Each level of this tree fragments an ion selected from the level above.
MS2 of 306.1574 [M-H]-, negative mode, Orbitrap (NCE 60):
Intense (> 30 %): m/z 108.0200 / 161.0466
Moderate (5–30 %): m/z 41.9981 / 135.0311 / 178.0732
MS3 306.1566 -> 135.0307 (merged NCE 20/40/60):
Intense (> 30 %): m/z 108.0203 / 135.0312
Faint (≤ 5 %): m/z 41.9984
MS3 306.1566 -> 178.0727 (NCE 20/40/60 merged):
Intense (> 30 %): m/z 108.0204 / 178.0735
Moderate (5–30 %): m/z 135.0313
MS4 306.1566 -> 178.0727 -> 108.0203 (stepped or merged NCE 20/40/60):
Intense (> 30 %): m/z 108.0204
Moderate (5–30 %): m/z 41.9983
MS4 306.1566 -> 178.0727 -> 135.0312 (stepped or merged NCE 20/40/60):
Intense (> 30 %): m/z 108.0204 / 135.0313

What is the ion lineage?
C14H20N5O3- -(C9H17NO2)-> C5H3N4O-
C14H20N5O3- -(C7H12O2)-> C7H8N5O- -(C2H5N)-> C5H3N4O-
Molecular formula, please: C14H21N5O3. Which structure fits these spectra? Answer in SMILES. CC(C)CC(C)OC(=O)NC(C)c1nnc2c(=O)[nH]ccn12.
